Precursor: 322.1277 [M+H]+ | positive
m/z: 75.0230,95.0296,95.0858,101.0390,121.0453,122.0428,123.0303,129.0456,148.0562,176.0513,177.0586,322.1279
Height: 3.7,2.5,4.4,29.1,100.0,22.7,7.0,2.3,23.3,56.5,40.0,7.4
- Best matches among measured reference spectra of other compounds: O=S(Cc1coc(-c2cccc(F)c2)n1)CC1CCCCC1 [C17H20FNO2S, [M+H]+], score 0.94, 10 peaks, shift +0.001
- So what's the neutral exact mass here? 321.1199
- Molecular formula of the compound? C17H20FNO2S
- Which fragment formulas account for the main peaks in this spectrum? 177.0586 C10H8FNO+, 176.0513 C10H7FNO+, 148.0562 C9H7FN+, 95.0858 C7H11+, 75.0230 C6H3+
- Total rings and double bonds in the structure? 8
- Inferred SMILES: O=S(Cc1coc(-c2ccc(F)cc2)n1)CC1CCCCC1
- Which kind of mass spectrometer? Bruker timsTOF Pro 2
- Which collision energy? 20/40/60 eV combined
- CCS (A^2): 177.2
